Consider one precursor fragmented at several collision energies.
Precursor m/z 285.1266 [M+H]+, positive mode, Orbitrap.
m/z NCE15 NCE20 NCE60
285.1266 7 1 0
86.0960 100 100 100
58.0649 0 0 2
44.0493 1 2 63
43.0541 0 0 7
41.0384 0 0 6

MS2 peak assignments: 86.0960 C5H12N+, 44.0493 C2H6N+
Anyone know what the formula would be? C13H20N2O3S
In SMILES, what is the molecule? CCCNC(C)C(=O)Nc1c(C)csc1C(=O)OC
What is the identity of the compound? Articaine
